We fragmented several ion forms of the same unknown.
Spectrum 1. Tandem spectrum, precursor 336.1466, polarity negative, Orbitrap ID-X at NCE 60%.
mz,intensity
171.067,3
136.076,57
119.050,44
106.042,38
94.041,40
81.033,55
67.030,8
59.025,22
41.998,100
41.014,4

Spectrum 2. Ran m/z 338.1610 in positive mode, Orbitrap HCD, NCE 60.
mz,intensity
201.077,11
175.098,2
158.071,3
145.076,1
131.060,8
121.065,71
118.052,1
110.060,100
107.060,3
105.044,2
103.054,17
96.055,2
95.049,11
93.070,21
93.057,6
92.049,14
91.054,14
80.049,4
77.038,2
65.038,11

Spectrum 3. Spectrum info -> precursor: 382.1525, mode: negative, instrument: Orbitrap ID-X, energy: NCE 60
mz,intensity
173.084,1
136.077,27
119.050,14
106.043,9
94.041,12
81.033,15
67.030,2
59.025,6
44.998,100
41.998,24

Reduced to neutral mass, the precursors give 337.1539 from 336.1466 as [M-H]-; 337.1537 from 338.1610 as [M+H]+; 337.1543 from 382.1525 as [M+HCOO]-.
Molecular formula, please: C18H19N5O2
Main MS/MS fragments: from the [M-H]- precursor, 136.076 C8H10NO-; 119.050 C8H7O-; 94.041 C4H4N3-; 81.033 C3H3N3-; 41.998 CNO-
What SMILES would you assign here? O=C(NCCc1ccc(O)cc1)Nc1ccn(Cc2ccccn2)n1
